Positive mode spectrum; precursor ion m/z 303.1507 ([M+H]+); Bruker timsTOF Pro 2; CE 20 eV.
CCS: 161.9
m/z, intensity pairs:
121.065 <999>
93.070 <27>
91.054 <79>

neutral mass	302.1431
formula	C17H19FN2O2
diagnostic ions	91.054 = benzyl/tropylium
smiles	c1ccc(OC)c(CNC(=O)NCCc2ccc(F)cc2)c1
